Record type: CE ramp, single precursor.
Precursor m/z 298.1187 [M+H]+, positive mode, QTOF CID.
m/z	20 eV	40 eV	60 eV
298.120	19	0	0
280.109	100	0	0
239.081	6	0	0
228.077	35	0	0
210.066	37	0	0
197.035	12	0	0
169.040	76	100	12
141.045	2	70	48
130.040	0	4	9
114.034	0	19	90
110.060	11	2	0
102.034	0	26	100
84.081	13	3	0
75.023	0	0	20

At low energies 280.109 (C16H14N3O2+) dominates the spectrum; 102.034 (C7H4N+) does so at high energies.
formula: C16H15N3O3
smiles: CN(C(=O)c1cc(-c2cccc(C#N)c2)no1)C1CC(O)C1
name: 3-(3-cyanophenyl)-N-(3-hydroxycyclobutyl)-N-methyl-1,2-oxazole-5-carboxamide
